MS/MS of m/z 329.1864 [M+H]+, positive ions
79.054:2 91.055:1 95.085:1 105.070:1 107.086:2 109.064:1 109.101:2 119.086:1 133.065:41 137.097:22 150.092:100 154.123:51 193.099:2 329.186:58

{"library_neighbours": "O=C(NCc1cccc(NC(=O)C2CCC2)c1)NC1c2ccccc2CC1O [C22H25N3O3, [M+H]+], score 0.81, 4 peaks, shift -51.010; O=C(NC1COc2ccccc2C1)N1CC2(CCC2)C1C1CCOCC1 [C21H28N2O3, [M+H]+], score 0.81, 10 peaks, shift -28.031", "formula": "C19H24N2O3", "groups": "urea, benzene ring", "smiles": "O=C(NC1COc2ccccc2C1)NC1C2CCOC2C12CCC2", "instrument": "Bruker timsTOF Pro 2", "collision_energy": "20 eV", "ccs": "178.8"}
